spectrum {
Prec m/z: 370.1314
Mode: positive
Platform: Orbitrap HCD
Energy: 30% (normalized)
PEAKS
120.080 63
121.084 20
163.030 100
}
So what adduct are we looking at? [M+H]+
Possible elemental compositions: C18H16FN5O3 (+1.1 ppm), C14H21F2NO8 (+1.6 ppm), C14H25Cl2F4NO (-2.2 ppm), C13H16F5N5O2 (+4.6 ppm); 45 CHNOPSFCl formulas within 5 ppm
Neutral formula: C18H16FN5O3
Formula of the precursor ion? C18H17FN5O3+
Label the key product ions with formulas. 120.080 C8H10N+
Fragment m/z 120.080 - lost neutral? C10H7FN4O3
